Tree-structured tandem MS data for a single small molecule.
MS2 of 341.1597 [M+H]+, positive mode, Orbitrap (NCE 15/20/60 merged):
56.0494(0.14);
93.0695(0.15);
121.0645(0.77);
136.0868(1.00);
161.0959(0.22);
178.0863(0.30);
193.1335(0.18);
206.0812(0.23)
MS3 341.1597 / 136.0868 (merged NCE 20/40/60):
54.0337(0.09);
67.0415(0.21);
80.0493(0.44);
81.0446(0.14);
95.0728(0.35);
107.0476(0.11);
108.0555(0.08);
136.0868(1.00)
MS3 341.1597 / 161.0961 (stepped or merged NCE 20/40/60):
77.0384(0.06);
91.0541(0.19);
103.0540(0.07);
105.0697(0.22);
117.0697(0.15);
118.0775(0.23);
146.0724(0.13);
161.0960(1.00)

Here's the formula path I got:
C18H21N4O3+, minus C11H11NO3 gives C7H10N3+
Candidate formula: C18H20N4O3. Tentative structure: c1ccn(CC)c1-c1noc(CNC(=O)C(C)Oc2ccccc2)n1.
